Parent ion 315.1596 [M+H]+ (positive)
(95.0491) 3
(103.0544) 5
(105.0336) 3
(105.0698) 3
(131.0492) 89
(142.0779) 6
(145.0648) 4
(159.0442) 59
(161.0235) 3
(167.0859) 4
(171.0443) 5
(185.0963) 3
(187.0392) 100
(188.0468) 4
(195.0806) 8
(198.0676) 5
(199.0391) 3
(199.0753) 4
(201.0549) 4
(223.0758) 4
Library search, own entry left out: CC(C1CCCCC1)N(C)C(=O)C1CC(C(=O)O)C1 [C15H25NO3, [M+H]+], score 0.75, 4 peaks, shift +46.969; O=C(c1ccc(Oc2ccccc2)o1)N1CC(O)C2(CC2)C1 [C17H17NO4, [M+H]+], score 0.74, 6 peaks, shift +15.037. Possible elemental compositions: C12H28ClN2O3P (-0.9 ppm), C10H24FN4O4P (+1.3 ppm), C19H22O4 (+1.6 ppm), C9H23FN6O3S (-4.2 ppm), C13H23N4O3P (+4.9 ppm); 18 CHNOPSFCl formulas within 5 ppm. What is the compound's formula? C19H22O4. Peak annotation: 223.0758 C15H11O2+, 198.0676 C13H10O2+, 195.0806 C14H11O+, 187.0392 C11H7O3+, 171.0443 C11H7O2+, 159.0442 C10H7O2+, 145.0648 C10H9O+, 131.0492 C9H7O+. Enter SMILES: CC(C)=CCc1c2c(cc3ccc(=O)oc13)CC(C(C)(C)O)O2. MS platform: Orbitrap ID-X. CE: NCE 60%.
